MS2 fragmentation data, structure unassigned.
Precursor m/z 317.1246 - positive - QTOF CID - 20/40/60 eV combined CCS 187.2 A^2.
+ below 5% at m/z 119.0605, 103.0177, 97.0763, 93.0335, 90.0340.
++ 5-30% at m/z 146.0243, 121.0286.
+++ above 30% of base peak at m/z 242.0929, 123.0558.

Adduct [M+H]+ -> M = 317.1246 - 1.0073 = 316.1173 Da
Accurate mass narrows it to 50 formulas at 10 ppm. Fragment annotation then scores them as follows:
C15H16N4O4 +0.5 ppm, 100%
C12H17FN4O5 -3.1 ppm, 100%
C9H17N8O3P +3.8 ppm, 100%
C13H13FN8O -7.3 ppm, 100%
Rather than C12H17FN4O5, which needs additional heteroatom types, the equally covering C15H16N4O4 is selected (+0.5 ppm, RDBE 10).
Assigned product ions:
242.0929 C13H12N3O2+, loss of glycine (C2H5NO2)
146.0243 C8H4NO2+, loss of C7H13N3O2
123.0558 C6H7N2O+, loss of C9H10N2O3
97.0763 C5H9N2+, loss of C10H8N2O4
Verdict: Cn1nc(C)cc1C(=O)Nc1ccc(C(=O)NCC(=O)O)cc1 (formula C15H16N4O4).
